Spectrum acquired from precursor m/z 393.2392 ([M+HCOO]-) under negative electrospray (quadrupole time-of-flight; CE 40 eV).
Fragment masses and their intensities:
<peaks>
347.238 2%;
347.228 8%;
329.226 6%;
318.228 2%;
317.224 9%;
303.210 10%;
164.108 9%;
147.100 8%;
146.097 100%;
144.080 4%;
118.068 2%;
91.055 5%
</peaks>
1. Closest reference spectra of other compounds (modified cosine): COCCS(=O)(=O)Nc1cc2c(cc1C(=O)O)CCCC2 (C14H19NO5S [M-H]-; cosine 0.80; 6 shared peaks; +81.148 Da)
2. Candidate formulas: C20H32N2O3 (-0.8 ppm), C15H33ClN6O (+1.6 ppm), C14H33N6O2P (+2.1 ppm), C13H32N8OS (-2.8 ppm), C20H35ClF2 (+4.2 ppm); 16 CHNOPSFCl formulas within 10 ppm
3. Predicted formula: C20H32N2O3
4. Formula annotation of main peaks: 329.226 C20H29N2O2-, 317.224 C19H29N2O2-, 303.210 C18H27N2O2-, 164.108 C10H14NO-, 146.097 C10H12N-
5. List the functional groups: alcohol; urea; benzene ring
6. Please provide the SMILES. c1cc(CN(CCO)C(=O)NCC2CCOC2C(C)(C)C)ccc1C
